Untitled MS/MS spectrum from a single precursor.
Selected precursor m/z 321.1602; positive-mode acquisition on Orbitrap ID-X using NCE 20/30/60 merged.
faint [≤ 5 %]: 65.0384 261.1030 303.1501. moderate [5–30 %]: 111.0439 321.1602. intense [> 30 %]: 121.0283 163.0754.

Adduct [M+H]+ -> M = 321.1602 - 1.0073 = 320.1529 Da
formula_candidates=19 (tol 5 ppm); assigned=C20H20N2O2; error=+1.4 ppm; rdbe=12
Peak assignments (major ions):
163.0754 C10H11O2+, loss of C10H10N2
121.0283 C7H5O2+, loss of C13H16N2
Assigned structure Cc1ccc2cccc(NC(=O)c3ccc(OC(C)C)cc3)c2n1; molecular formula C20H20N2O2.
